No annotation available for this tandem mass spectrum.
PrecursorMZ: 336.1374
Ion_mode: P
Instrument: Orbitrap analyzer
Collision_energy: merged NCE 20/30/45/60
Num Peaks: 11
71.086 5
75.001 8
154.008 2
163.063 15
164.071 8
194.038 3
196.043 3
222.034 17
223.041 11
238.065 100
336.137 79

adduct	[M+H]+
formula	C16H21N3O3S
smiles	c1(-c2nnc(NC(=O)C(CC)CC)s2)ccc(OC)c(OC)c1
